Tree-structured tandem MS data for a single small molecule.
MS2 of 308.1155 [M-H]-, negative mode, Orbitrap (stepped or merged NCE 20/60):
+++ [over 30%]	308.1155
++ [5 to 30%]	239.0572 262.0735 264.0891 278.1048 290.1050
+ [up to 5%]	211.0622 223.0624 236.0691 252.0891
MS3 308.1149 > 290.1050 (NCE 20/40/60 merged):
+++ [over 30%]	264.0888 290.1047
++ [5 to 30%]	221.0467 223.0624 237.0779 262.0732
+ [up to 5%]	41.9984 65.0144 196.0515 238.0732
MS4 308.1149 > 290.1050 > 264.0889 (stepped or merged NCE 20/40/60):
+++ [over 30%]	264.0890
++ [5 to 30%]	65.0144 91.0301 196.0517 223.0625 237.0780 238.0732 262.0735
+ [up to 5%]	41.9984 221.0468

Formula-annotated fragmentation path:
C16H14N5O2- -(H2O)-> C16H12N5O- -(C2H2)-> C14H10N5O-
Top-ranked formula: C16H15N5O2
2D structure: O=c1nc(-c2ccccc2)[nH]c2nc(N3CCOCC3)ncc12
